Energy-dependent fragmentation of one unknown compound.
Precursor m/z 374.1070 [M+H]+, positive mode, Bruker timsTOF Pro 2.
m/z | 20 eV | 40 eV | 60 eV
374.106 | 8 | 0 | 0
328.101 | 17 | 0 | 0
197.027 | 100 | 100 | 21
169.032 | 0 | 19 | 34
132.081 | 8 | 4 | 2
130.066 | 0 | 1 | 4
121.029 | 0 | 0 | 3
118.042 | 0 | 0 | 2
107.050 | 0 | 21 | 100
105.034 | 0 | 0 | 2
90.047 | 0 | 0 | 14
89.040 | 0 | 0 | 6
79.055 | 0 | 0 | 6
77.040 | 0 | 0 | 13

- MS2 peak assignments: 328.101 C18H18NO3S+; 197.027 C9H9O3S+; 169.032 C8H9O2S+; 90.047 C7H6+; 77.040 C6H5+
- Top-ranked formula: C19H19NO5S
- Identity: 2-(5-methanesulfonyl-2-methylbenzoyl)-1,2,3,4-tetrahydroisoquinoline-3-carboxylic acid
- Structure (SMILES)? Cc1ccc(S(C)(=O)=O)cc1C(=O)N1Cc2ccccc2CC1C(=O)O
